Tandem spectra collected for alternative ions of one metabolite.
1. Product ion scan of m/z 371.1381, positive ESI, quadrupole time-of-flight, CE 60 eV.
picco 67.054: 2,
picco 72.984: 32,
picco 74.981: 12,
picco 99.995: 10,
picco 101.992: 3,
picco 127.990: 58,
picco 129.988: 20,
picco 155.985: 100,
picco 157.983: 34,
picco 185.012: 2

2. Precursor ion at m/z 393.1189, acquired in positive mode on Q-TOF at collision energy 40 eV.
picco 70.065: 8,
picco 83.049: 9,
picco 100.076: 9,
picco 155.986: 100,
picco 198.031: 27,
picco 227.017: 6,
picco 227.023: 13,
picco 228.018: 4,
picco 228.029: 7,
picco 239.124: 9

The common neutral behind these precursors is 370.1308 from 371.1381 as [M+H]+, 370.1297 from 393.1189 as [M+Na]+.
1. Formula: C17H23ClN2O5
2. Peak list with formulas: from the [M+H]+ precursor, 155.985 C6H3ClNO2+, 127.990 C5H3ClNO+, 99.995 C4H3ClN+
3. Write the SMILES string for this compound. CC(C)Oc1ncc(C(=O)N(CCC(=O)O)C2CCOCC2)cc1Cl
